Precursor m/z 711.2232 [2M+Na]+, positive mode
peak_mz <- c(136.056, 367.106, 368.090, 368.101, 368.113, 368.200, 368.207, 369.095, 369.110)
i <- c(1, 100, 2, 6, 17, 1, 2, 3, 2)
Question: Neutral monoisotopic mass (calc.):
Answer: 344.1154
Question: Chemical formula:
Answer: C13H20N4O5S
Question: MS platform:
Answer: Bruker timsTOF Pro 2
Question: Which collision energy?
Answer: 20 eV
Question: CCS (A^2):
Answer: 255.1
